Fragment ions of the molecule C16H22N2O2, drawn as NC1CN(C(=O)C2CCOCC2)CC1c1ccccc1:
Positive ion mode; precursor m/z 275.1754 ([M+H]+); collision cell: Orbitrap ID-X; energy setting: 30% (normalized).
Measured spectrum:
146.096:999 163.123:823 85.065:475 275.176:444 67.054:133 57.070:71 129.070:42 43.018:41
